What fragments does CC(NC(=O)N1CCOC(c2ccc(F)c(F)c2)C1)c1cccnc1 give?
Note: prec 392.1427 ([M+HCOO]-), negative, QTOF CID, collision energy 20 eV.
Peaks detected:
158.062	13
168.065	2
198.074	54	C10H10F2NO-
346.137	100	C18H18F2N3O2-
Collision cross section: 190.4
